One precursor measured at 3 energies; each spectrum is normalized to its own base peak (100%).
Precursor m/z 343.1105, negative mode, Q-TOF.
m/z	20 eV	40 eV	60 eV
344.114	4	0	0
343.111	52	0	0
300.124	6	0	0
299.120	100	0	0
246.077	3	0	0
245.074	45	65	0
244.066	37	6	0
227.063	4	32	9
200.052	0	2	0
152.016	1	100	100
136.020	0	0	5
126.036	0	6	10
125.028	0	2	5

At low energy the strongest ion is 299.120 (C17H16FN2O2-), but at high energy 152.016 (C7H3FNO2-) outgrows it.
{"adduct": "[M-H]-", "formula": "C18H17FN2O4", "smiles": "Cc1ncc(C(=O)O)cc1C(=O)Nc1cc(F)ccc1OCC1CC1"}
